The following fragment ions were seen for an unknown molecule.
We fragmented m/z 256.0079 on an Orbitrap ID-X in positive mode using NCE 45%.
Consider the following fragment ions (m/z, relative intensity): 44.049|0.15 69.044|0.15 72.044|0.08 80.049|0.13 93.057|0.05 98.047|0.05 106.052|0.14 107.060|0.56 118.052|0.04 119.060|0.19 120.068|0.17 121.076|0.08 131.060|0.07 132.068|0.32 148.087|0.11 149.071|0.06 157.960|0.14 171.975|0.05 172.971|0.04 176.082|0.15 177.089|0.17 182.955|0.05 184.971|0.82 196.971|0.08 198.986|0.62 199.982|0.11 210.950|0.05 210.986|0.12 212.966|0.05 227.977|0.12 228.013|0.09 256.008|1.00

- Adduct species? [M+H]+
- what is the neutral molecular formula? C9H10BrN3O
- Compound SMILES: O=C1CN(c2cncc(Br)c2)CCN1
